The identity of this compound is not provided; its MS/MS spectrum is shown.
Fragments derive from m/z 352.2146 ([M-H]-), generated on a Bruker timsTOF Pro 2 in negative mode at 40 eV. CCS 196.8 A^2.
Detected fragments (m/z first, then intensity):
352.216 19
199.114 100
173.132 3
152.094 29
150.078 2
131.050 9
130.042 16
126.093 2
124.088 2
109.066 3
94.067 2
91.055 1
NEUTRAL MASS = 353.2216
PRECURSOR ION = C20H26N5O-
FRAGMENTS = 199.114 C14H15O-, 152.094 C6H10N5-, 131.050 C9H7O-
FORMULA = C20H27N5O
RDBE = 10
GROUPS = amide; benzene ring; piperidine
NAME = 2-cyclopentyl-2-(2-methylphenyl)-1-[4-(2H-1,2,3,4-tetrazol-5-yl)piperidin-1-yl]ethan-1-one
SMILES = c1(C2CCN(C(=O)C(c3ccccc3C)C3CCCC3)CC2)nn[nH]n1
